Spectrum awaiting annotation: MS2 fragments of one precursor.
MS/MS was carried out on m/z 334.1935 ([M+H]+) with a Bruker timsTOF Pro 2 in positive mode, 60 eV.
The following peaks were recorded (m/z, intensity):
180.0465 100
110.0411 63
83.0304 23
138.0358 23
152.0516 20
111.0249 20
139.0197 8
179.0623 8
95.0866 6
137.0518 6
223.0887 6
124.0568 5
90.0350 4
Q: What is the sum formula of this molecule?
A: C18H24FN3O2
Q: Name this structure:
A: N-(3-{1,4-diazaspiro[5.5]undecane-4-carbonyl}-4-fluorophenyl)acetamide
Q: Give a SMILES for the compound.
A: CC(=O)Nc1ccc(F)c(C(=O)N2CCNC3(CCCCC3)C2)c1
